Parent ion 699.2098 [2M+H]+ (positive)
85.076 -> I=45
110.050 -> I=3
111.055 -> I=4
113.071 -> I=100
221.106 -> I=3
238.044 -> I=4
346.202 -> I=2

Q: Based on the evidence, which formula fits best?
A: C15H16FN5O2S
Q: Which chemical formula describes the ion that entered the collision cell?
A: C30H33F2N10O4S2+
Q: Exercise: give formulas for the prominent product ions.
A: 113.071 C5H9N2O+; 111.055 C5H7N2O+; 85.076 C4H9N2+
Q: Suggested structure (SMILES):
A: O=C1CN(Cc2nnc(C(=O)NCc3ccc(F)cc3)s2)CCN1
Q: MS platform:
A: Bruker timsTOF Pro 2
Q: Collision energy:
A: 60 eV
Q: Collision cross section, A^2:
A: 237.0
